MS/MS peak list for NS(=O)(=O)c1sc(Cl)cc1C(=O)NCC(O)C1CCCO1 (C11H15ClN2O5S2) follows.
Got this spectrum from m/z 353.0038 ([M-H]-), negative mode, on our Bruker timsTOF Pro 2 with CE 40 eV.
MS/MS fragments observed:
77.9657 27 NO2S-
80.9806 20 C4HS-
159.9528 100 C4H2NO2S2-
195.9295 26 C4H3ClNO2S2-
CCS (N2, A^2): 173.0
